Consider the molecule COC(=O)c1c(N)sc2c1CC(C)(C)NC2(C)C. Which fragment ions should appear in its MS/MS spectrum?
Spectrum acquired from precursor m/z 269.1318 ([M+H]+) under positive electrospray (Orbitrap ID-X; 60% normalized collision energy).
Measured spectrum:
58.065 100
91.054 4
93.070 2
118.065 4
125.042 5
152.016 6
180.048 36
198.058 23
